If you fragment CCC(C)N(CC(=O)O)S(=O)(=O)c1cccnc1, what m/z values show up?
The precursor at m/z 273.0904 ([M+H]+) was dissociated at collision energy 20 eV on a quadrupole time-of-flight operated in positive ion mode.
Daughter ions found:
30-100%: [171.023 217.029 273.091]
5-30%: [130.087]
0-5%: [144.012 160.007]
